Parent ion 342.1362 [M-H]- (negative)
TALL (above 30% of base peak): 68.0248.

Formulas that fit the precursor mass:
C20H17N5O (+0.5 ppm), C16H22FNO6 (+1.1 ppm), C14H22ClF4N3 (-1.1 ppm); 26 CHNOPSFCl formulas within 5 ppm
Determine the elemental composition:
C20H17N5O
Exercise: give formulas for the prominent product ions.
68.0248 C2H2N3-
Can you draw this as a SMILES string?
CCc1ccc(-c2cc(C(=O)Nn3cnnc3)c3ccccc3n2)cc1
MS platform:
Orbitrap ID-X
Collision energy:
NCE 60
